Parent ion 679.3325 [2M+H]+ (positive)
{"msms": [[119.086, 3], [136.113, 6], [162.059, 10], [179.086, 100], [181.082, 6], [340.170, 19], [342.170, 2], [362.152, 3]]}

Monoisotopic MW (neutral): 339.1617. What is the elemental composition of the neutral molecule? C16H25N3O3S. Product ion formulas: 162.059 C6H12NO2S+; 136.113 C9H14N+. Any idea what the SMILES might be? Cc1ccccc1CCNC(=O)NC1CCCN(S(C)(=O)=O)C1. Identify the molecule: 1-(1-methanesulfonylpiperidin-3-yl)-3-[2-(2-methylphenyl)ethyl]urea. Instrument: Bruker timsTOF Pro 2. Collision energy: 40 eV. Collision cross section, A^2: 249.2.
